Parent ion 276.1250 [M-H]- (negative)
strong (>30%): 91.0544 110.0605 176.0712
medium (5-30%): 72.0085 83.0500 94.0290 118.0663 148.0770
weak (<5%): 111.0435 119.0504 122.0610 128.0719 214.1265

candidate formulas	C8H16F5N5 (-1.1 ppm), C15H19NO4 (+3.1 ppm), C10H20ClN5O2 (+6.2 ppm), C16H20FNS (+8.0 ppm), C12H23NO4S (-9.0 ppm); 17 CHNOPSFCl formulas within 10 ppm
formula	C15H19NO4
groups	carboxylic acid; amide; benzene ring
name	3-{2-[(5-methyloxolan-2-yl)formamido]ethyl}benzoic acid
smiles	CC1CCC(C(=O)NCCc2cccc(C(=O)O)c2)O1
instrument	Bruker timsTOF Pro 2
collision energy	40 eV
ccs	186.9
